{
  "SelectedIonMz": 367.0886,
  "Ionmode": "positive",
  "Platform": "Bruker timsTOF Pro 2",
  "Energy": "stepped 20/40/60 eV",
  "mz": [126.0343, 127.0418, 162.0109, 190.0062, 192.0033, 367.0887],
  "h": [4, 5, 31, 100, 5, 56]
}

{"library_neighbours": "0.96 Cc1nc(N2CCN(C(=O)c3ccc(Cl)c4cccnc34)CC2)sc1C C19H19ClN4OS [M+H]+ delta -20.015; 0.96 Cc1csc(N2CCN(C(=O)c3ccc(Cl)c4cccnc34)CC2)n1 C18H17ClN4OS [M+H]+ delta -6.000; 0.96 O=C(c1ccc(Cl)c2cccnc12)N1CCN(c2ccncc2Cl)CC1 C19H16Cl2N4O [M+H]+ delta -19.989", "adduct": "[M+H]+", "neutral_mass": "366.0805", "candidate_formulas": "C13H22Cl2F2O5 (+0.2 ppm), C17H19ClN2O3S (+2.3 ppm), C9H24Cl2N6OS2 (-4.6 ppm); 152 CHNOPSFCl formulas within 10 ppm", "formula": "C17H19ClN2O3S", "smiles": "CC1(C)CCN(C(=O)c2ccc(Cl)c3cccnc23)CCS1(=O)=O"}
